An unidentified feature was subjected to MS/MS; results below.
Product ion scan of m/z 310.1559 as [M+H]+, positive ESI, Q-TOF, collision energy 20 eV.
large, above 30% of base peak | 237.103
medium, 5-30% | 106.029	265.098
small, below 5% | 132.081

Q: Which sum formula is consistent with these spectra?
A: C18H19N3O2
Q: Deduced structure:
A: CCNC(=O)C1Cc2ccccc2CN1C(=O)c1cccnc1
